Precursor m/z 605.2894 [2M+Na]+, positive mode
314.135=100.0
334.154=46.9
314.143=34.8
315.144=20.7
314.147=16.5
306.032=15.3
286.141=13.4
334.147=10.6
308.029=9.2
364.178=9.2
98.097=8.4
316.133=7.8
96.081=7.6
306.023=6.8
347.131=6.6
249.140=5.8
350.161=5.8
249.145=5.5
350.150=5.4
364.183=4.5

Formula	C14H18FN5O
Precursor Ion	C28H36F2N10NaO2+
Smiles	OCC1CCN(c2nnnn2Cc2ccccc2F)CC1
Instrument	Bruker timsTOF Pro 2
Collision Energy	40 eV
Ccs	242.5
